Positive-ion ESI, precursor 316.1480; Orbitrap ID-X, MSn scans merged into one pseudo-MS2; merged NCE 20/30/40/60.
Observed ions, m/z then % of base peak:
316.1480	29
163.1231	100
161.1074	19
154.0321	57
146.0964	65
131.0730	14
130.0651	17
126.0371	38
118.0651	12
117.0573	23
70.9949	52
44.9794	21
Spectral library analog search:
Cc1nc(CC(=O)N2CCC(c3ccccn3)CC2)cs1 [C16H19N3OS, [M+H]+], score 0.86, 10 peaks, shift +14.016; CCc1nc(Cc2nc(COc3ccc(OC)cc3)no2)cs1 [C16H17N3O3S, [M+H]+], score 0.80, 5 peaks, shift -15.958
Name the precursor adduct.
[M+H]+
Neutral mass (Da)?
315.1405
Formula:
C17H21N3OS
What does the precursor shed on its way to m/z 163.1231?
C7H7NOS
Q: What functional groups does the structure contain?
amide; pyridine; piperidine; thiazole
Compound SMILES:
CCc1nc(CC(=O)N2CCC(c3ccccn3)CC2)cs1
